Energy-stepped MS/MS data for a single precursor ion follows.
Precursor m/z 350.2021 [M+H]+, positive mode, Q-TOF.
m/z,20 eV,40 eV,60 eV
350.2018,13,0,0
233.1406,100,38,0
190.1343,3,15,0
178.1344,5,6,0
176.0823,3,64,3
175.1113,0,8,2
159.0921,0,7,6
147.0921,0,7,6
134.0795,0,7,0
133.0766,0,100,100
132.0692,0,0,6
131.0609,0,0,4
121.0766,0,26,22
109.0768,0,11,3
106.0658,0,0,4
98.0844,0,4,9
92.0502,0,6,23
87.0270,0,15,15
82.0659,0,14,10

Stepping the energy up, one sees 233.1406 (C12H17N4O+) lose its lead to 133.0766 (C8H9N2+).
{"fragments": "233.1406 C12H17N4O+, 190.1343 C11H16N3+, 176.0823 C9H10N3O+, 133.0766 C8H9N2+, 121.0766 C7H9N2+, 109.0768 C6H9N2+, 92.0502 C6H6N+, 87.0270 C4H7S+", "formula": "C17H27N5OS", "smiles": "CN1CCN(c2ncccc2CNC(=O)N(C)C2CCSC2)CC1"}
